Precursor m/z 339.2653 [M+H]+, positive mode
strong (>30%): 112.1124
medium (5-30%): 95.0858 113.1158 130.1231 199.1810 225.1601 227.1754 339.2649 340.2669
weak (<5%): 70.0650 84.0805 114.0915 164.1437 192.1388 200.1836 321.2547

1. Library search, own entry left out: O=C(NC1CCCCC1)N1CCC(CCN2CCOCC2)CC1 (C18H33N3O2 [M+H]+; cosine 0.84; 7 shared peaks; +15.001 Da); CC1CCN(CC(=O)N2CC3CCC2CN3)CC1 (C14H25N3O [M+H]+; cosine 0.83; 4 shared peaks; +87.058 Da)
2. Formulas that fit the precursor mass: C19H34N2O3 (+3.2 ppm), C12H31FN8O2 (+7.8 ppm), C24H34O (-8.7 ppm); 13 CHNOPSFCl formulas within 10 ppm
3. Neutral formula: C19H34N2O3
4. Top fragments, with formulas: 227.1754 C12H23N2O2+; 225.1601 C12H21N2O2+; 199.1810 C11H23N2O+; 192.1388 C12H18NO+; 130.1231 C7H16NO+; 112.1124 C7H14N+; 95.0858 C7H11+; 70.0650 C4H8N+
5. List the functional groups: amide, alcohol, tertiary amine, piperidine, pyrrolidine
6. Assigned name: 2-cyclohexyl-2-hydroxy-1-{3-[2-(piperidin-1-yl)ethoxy]pyrrolidin-1-yl}ethan-1-one
7. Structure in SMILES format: O=C(C(O)C1CCCCC1)N1CCC(OCCN2CCCCC2)C1
8. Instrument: Bruker timsTOF Pro 2
9. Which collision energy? 40 eV
10. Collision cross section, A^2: 181.4
